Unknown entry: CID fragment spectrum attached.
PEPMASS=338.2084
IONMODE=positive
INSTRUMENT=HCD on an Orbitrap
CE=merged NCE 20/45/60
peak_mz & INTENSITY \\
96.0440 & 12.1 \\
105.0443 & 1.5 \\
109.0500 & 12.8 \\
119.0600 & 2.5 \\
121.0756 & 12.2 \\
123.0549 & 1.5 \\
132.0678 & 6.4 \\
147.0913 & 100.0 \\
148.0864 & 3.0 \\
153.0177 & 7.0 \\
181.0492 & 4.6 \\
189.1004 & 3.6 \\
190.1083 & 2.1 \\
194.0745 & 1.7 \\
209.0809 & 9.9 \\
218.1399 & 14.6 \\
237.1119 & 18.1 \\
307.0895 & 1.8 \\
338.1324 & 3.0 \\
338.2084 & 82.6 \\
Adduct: [M+H]+
Formula: C18H23N7
Smiles: CCCc1c(C)nc2ncnn2c1N1CCN(c2ccccn2)CC1
Name: 1-{5-METHYL-6-PROPYL-[1,2,4]TRIAZOLO[1,5-A]PYRIMIDIN-7-YL}-4-(PYRIDIN-2-YL)PIPERAZINE
